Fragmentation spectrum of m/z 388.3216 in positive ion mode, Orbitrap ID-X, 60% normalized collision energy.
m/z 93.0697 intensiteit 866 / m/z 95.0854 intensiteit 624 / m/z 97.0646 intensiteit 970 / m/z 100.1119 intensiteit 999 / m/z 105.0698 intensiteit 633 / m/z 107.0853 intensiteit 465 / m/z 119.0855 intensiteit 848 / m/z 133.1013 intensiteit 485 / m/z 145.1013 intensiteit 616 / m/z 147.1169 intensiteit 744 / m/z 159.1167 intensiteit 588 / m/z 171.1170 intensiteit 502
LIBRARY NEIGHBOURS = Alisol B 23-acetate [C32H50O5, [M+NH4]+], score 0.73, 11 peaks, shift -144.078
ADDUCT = [M+H]+
NEUTRAL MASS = 387.3137
FORMULA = C25H41NO2
FRAGMENTS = 147.1169 C11H15+, 119.0855 C9H11+, 100.1119 C6H14N+, 97.0646 C6H9O+, 93.0697 C7H9+
CLASS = Steroids and steroid derivatives / Androstane steroids
GROUPS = ketone; tertiary amine; steroid-type tetracycle
SMILES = CCN(CC)CCOC1CCC2(C)C(=CCC3C4CCC(=O)C4(C)CCC32)C1
